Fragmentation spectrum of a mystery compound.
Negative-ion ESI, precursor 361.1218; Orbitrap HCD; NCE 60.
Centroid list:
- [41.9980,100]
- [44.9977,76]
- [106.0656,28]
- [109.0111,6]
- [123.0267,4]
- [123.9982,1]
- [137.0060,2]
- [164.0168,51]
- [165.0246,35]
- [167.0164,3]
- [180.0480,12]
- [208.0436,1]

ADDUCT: [M+HCOO]-
FORMULA: C17H20N2O2S
SMILES: CSc1ccc(C(O)CNC(=O)Nc2ccccc2C)cc1
